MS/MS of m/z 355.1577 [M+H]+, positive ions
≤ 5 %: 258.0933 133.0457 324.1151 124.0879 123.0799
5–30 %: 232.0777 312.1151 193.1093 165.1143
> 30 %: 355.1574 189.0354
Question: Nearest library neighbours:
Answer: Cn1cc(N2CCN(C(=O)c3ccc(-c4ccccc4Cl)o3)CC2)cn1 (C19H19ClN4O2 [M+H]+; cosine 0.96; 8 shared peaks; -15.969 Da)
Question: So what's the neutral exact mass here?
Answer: 354.1492
Question: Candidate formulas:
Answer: C19H19FN4O2 (+3.4 ppm), C11H24ClFN8S (-3.7 ppm), C11H23FN6O4S (+5.3 ppm), C14H20ClFN8 (+5.9 ppm), C14H26O10 (-6.1 ppm); 64 CHNOPSFCl formulas within 10 ppm
Question: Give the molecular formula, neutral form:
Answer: C19H19FN4O2
Question: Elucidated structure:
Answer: Cn1cc(N2CCN(C(=O)c3ccc(-c4ccccc4F)o3)CC2)cn1
Question: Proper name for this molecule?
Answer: 1-[5-(2-fluorophenyl)furan-2-carbonyl]-4-(1-methyl-1H-pyrazol-4-yl)piperazine
Question: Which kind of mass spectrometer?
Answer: Bruker timsTOF Pro 2
Question: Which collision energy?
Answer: 20 eV
Question: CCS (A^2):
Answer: 188.7
